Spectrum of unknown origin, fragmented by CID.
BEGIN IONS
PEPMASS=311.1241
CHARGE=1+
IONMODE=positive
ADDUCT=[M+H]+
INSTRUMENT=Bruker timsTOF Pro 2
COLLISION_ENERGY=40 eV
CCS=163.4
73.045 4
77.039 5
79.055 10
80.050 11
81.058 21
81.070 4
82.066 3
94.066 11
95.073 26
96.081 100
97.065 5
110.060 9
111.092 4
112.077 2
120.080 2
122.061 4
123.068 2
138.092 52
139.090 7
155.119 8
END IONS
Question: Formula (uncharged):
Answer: C12H20F2N2O3S
Question: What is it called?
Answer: N-[1-(3,5-dimethyl-1,2-oxazol-4-yl)propan-2-yl]-3,3-difluorobutane-1-sulfonamide
Question: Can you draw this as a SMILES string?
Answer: Cc1noc(C)c1CC(C)NS(=O)(=O)CCC(C)(F)F
